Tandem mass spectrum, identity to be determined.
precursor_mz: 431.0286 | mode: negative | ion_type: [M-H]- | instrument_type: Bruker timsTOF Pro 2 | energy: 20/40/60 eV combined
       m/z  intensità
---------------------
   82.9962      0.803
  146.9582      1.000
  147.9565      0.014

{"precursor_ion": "C20H16ClN2O3S2-", "formula": "C20H17ClN2O3S2", "name": "N-(2-chlorophenyl)-2-(thiophene-2-sulfonyl)-1,2,3,4-tetrahydroisoquinoline-3-carboxamide", "smiles": "c1(NC(=O)C2Cc3ccccc3CN2S(=O)(=O)c2cccs2)ccccc1Cl"}
